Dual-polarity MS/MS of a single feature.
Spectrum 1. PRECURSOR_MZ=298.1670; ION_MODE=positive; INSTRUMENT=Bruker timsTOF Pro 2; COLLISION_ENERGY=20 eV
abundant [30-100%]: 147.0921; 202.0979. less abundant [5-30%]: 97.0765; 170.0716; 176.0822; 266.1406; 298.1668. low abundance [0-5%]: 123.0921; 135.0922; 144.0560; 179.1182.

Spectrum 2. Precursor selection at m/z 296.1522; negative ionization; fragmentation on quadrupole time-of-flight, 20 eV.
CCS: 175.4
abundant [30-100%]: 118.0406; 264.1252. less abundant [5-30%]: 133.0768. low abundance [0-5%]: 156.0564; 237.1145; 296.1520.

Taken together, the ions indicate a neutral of 297.1597 from 298.1670 as [M+H]+, 297.1595 from 296.1522 as [M-H]-.
Question: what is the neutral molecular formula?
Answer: C16H19N5O
Question: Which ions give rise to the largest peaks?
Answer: from the [M-H]- precursor, 264.1252 C15H14N5-, 156.0564 C9H6N3-, 133.0768 C8H9N2-, 118.0406 C6H4N3-
Question: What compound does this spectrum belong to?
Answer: 6-[(2S,4R)-2-(4,5-dimethyl-1H-imidazol-2-yl)-4-methoxypyrrolidin-1-yl]pyridine-3-carbonitrile
Question: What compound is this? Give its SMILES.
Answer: COC1CC(c2nc(C)c(C)[nH]2)N(c2ccc(C#N)cn2)C1
